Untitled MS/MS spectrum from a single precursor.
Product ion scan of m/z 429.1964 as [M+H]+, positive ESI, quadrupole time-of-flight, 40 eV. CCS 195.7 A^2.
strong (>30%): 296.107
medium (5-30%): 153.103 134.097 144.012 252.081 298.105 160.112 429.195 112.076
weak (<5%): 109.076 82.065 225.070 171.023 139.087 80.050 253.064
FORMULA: C22H28N4O3S
SMILES: O=C(NCCN1CCc2ccccc2C1)C1CCN(S(=O)(=O)c2cccnc2)CC1
